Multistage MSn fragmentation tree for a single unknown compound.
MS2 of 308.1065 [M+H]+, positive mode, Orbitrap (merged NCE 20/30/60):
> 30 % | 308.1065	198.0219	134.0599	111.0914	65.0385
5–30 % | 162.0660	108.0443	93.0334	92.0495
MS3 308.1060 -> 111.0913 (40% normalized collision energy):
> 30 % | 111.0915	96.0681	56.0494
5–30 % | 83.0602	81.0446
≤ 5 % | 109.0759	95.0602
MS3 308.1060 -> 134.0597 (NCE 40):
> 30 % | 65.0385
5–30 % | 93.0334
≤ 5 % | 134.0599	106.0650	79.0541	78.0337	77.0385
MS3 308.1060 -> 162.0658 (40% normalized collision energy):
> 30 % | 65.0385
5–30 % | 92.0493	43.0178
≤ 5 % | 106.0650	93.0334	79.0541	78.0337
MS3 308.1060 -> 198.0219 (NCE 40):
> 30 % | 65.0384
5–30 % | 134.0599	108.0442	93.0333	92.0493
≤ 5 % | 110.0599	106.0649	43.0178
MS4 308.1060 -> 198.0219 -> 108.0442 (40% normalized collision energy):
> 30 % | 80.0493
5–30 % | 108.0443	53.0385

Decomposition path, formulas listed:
C14H18N3O3S+ -(C8H7NO3S)-> C6H11N2+
C14H18N3O3S+ -(C6H10N2O2S)-> C8H8NO+
C14H18N3O3S+ -(C6H10N2)-> C8H8NO3S+
Formula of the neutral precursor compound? C14H17N3O3S. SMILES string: CCc1nc(C)cn1S(=O)(=O)c1ccc(NC(C)=O)cc1.
